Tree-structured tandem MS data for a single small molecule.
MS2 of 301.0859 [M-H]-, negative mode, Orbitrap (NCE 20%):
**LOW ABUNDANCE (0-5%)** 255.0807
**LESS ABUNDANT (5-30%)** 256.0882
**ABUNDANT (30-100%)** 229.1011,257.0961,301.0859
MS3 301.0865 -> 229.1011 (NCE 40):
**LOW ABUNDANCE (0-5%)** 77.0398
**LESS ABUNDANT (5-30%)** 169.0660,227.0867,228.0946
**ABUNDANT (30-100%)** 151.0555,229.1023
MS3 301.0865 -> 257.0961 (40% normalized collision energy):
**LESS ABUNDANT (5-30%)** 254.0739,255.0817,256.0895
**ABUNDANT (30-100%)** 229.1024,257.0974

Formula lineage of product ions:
C20H13O3- -(C2O3)-> C18H13-
C20H13O3- -(CO2)-> C19H13O-
1. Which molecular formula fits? C20H14O3
2. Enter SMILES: O=C(O)c1ccccc1C(=O)c1ccc2c3c(cccc13)CC2
